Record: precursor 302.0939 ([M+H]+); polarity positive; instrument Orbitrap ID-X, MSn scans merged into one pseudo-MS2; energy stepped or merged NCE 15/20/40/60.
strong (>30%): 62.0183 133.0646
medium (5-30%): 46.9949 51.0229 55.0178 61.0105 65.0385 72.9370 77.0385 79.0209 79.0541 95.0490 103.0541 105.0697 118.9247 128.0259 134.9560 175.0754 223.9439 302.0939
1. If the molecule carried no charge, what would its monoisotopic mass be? 301.0870
2. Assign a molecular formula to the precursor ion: C17H17ClNO2+
3. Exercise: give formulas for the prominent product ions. 133.0646 C9H9O+, 79.0541 C6H7+, 77.0385 C6H5+
4. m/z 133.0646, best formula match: C9H9O+
5. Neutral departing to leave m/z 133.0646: C8H8ClNO
6. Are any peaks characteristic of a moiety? 77.0385 = phenyl
7. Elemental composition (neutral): C17H16ClNO2
8. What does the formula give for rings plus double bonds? 10
9. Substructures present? amide; benzene ring; aryl chloride
10. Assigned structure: O=C(CCc1ccc2c(c1)CCO2)Nc1ccccc1Cl
11. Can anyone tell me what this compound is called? N-(2-chlorophenyl)-3-(2,3-dihydro-1-benzofuran-5-yl)propanamide
